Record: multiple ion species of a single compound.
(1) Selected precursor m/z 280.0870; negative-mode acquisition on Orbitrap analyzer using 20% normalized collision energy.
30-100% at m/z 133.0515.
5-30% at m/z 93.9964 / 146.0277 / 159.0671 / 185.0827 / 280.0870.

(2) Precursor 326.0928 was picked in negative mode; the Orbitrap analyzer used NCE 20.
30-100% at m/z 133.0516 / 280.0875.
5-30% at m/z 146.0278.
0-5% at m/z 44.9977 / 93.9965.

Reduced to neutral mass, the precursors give 281.0943 from 280.0870 as [M-H]-; 281.0946 from 326.0928 as [M+HCOO]-.
formula: C11H15N5O2S
fragments: from the [M+HCOO]- precursor, 280.0875 C11H14N5O2S-, 146.0278 C5H8NO2S-, 133.0516 C6H5N4-
smiles: CS(=O)(=O)NC1CC(Nc2ncnc3[nH]ccc23)C1
